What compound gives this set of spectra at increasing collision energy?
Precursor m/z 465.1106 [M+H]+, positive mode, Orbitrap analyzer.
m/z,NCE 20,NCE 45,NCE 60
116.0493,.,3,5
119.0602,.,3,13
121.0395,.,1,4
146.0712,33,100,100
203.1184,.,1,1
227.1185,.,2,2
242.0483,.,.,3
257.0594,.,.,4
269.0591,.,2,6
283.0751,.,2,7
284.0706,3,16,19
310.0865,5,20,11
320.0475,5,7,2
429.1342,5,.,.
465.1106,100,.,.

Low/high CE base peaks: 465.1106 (C22H19Cl2N8+) / 146.0712 (C8H8N3+).
{"formula": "C22H18Cl2N8", "smiles": "Cc1cnc(-c2cnc(NCCNc3ccc(C#N)cn3)nc2-c2ccc(Cl)cc2Cl)[nH]1"}
